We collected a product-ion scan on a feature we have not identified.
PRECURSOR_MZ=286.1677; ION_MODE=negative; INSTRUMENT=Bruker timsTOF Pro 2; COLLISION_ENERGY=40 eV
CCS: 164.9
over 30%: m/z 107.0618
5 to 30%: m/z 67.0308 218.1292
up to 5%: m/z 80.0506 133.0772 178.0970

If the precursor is [M-H]-, then M = 286.1677 + 1.0073 = 287.1750 Da.
Candidates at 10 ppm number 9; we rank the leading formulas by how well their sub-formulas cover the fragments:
C15H21N5O +1.3 ppm, 100%
C12H22FN5O2 -2.7 ppm, 95%
C13H26N3O2P -4.5 ppm, 95%
Scoring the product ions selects C15H21N5O (mass error +1.3 ppm, RDBE 8).
Main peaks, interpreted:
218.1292 C12H16N3O-, loss of C3H4N2
133.0772 C8H9N2-, loss of C7H11N3O
107.0618 C6H7N2-, loss of C9H13N3O
67.0308 C3H3N2-, loss of C12H17N3O
Q: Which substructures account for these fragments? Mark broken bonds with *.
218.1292 *CC(C)NC(=O)C1CCc2[nH]c(C)nc2C1
133.0772 *C1CCc2[nH]c(C)nc2C1
107.0618 *C(C)Cn1cccn1
67.0308 *n1cccn1
Identified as Cc1nc2c([nH]1)CCC(C(=O)NC(C)Cn1cccn1)C2 (molecular formula C15H21N5O).
